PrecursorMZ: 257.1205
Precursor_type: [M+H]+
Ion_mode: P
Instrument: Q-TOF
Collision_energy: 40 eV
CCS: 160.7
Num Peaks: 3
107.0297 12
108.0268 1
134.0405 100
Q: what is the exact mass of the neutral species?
256.1124
Formula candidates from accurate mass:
C11H14F2N4O (-1.3 ppm), C14H13FN4 (+3.1 ppm), C13H18ClFN2 (-4.0 ppm), C9H22ClN2O2P (+9.7 ppm); 18 CHNOPSFCl formulas within 10 ppm
What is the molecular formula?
C14H13FN4
Fragment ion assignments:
134.0405 C8H5FN+; 107.0297 C7H4F+
Canonical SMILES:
N#Cc1ccc(CN2CC(n3cccn3)C2)c(F)c1
